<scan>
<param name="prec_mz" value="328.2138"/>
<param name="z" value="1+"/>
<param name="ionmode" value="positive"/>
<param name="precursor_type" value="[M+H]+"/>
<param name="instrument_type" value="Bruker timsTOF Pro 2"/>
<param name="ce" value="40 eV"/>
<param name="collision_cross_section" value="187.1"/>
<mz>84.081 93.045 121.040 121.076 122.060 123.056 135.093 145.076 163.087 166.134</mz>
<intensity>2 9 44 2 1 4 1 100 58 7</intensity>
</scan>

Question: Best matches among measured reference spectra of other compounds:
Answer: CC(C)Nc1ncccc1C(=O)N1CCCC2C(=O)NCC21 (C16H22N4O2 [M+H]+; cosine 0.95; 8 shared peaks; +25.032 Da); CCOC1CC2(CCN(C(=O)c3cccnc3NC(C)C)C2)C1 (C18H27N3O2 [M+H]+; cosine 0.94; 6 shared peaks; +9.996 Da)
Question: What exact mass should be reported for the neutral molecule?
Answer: 327.2059
Question: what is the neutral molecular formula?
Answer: C18H25N5O
Question: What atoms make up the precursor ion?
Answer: C18H26N5O+
Question: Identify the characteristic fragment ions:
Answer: 84.081 = tetrahydropyridinium (piperidine type)
Question: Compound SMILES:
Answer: N(c1ncccc1C(=O)N1CCC(c2c[nH]nc2C)CC1)C(C)C
